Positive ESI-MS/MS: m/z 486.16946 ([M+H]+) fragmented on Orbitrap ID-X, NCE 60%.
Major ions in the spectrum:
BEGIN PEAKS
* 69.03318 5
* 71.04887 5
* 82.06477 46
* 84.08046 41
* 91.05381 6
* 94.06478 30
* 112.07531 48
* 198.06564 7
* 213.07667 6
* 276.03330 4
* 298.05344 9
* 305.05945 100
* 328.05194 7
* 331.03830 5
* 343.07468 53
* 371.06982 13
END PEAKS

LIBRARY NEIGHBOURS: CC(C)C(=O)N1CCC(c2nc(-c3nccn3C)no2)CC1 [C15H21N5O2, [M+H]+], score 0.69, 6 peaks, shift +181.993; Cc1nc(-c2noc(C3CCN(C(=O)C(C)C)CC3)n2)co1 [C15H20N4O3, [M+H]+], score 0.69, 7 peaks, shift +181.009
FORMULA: C24H25ClFN5O3
FRAGMENTS: 298.05344 C16H10ClFN3+, 112.07531 C6H10NO+, 94.06478 C6H8N+, 84.08046 C5H10N+, 82.06477 C5H8N+
CLASS: Diazanaphthalenes / Benzodiazines
SMILES: c12cc(OC3CCOC3)c(NC(=O)C=CCN(C)C)cc1c(Nc1ccc(F)c(Cl)c1)ncn2
NAME: Afatinib
